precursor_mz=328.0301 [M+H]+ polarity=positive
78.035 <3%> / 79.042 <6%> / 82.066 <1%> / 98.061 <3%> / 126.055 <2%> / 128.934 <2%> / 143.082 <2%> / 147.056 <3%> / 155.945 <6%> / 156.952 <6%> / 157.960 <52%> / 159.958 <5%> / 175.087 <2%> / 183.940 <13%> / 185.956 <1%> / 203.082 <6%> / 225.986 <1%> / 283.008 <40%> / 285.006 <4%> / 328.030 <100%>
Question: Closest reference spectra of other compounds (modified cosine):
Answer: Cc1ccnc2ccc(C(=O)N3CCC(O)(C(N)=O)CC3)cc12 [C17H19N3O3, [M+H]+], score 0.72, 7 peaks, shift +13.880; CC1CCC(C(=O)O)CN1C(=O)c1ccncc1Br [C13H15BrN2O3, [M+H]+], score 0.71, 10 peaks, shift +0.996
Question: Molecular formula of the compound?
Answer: C12H14BrN3O3
Question: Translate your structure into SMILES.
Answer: c1(C(=O)N2CCCC(O)(C(N)=O)C2)ccncc1Br
Question: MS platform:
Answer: Bruker timsTOF Pro 2
Question: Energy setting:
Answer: stepped 20/40/60 eV
Question: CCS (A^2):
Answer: 165.0
